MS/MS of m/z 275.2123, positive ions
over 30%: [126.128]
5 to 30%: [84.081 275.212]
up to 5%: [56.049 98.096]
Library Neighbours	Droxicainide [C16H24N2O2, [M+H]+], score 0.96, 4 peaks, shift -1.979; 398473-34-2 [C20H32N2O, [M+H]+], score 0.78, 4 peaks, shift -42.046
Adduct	[M+H]+
Neutral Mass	274.2045
Candidate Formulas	C17H26N2O (+1.9 ppm), C14H27FN2O2 (-2.3 ppm), C15H31O2P (-4.2 ppm), C16H31ClO (-4.8 ppm)
Formula	C17H26N2O
Fragments	126.128 C8H16N+; 98.096 C6H12N+; 84.081 C5H10N+
Class	Organic acids and derivatives > Carboxylic acids and derivatives > Amino acids, peptides, and analogues
Name	Ropivacaine
Smiles	C(CC)N1CCCCC1C(=O)Nc1c(C)cccc1C
Instrument	Orbitrap ID-X
Collision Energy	merged NCE 20/30/60
